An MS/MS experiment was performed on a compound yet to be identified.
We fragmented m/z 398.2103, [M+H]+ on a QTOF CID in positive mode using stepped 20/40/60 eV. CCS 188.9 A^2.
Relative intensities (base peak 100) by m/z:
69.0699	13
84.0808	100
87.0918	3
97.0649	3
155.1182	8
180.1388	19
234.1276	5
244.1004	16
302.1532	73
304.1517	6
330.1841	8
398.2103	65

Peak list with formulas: 330.1841 C15H28N3O3S+, 302.1532 C13H24N3O3S+, 244.1004 C11H18NO3S+, 180.1388 C11H18NO+, 155.1182 C8H15N2O+, 87.0918 C4H11N2+, 84.0808 C5H10N+, 69.0699 C5H9+. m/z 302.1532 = C13H24N3O3S+. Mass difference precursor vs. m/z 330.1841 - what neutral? C4H4O. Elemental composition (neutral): C19H31N3O4S. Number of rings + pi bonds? 6. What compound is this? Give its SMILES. O=C(C1CC1)N1CCN(S(=O)(=O)C2CCCN(C(=O)C3CCCC3)C2)CC1.
